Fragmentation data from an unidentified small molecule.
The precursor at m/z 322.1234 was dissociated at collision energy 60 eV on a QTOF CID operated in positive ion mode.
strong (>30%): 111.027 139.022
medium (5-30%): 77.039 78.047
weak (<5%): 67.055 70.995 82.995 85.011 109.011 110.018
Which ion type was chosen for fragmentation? [M+H]+. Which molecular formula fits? C15H19N3O3S. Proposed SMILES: COC1CC(c2nc(C)no2)N(C(=O)c2cc(C)sc2C)C1.
